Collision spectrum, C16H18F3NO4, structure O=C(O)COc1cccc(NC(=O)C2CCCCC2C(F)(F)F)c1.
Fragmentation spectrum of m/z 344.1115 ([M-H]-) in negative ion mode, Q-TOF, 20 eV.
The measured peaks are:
m/z 240.1034 intensiteit 3; m/z 246.0941 intensiteit 2; m/z 266.0998 intensiteit 4; m/z 286.1059 intensiteit 100; m/z 324.1045 intensiteit 16; m/z 344.1114 intensiteit 48
